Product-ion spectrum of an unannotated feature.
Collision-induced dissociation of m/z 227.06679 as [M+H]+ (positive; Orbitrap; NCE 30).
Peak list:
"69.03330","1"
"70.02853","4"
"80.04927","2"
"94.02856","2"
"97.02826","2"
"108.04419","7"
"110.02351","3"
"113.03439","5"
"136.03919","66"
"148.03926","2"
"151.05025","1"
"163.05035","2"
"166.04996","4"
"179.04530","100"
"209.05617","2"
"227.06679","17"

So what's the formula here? C9H10N2O5
Which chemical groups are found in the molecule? alcohol, pyrimidine
Q: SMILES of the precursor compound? OC1C(CO)OC2C1Oc1nc(=O)ccn12
